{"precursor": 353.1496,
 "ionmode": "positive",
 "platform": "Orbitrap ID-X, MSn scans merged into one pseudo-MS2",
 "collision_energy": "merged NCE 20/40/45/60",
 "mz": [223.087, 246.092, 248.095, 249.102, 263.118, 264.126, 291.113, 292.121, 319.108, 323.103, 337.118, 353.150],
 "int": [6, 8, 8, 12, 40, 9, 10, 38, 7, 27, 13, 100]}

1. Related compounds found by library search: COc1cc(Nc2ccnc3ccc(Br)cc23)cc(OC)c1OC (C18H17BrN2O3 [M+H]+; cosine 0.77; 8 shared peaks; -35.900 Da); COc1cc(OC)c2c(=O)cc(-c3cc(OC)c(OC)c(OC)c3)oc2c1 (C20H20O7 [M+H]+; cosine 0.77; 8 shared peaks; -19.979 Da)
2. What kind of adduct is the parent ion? [M+H]+
3. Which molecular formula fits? C20H20N2O4
4. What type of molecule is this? Organoheterocyclic compounds > Pyridines and derivatives > Phenylpyridines
5. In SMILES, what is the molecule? COc1cc(-c2cc(-c3cccc(O)c3)cnc2N)cc(OC)c1OC
